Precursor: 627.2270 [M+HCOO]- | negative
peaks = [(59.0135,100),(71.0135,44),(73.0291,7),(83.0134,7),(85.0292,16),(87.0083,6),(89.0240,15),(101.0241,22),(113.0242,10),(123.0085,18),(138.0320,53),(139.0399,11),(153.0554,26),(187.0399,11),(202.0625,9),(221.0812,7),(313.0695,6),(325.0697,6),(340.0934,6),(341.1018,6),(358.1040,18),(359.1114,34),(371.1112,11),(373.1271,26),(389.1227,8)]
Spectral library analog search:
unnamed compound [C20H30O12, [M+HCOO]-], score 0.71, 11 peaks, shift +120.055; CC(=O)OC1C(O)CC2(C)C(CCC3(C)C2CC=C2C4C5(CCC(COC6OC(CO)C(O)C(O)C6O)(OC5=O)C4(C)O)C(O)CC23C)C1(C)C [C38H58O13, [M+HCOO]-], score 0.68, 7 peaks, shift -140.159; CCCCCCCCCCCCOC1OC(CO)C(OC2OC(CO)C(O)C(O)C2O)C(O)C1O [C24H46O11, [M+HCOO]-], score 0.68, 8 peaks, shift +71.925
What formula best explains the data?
C28H38O13
Formula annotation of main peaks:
373.1271 C20H21O7-, 359.1114 C19H19O7-, 358.1040 C19H18O7-, 153.0554 C8H9O3-, 138.0320 C7H6O3-, 101.0241 C4H5O3-, 71.0135 C3H3O2-, 59.0135 C2H3O2-
Propose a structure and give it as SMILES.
COc1cc(C2c3c(cc(OC)c(O)c3OC)CC(COC3OC(CO)C(O)C(O)C3O)C2CO)cc(OC)c1O
Instrument:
Orbitrap ID-X
CE:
NCE 60%
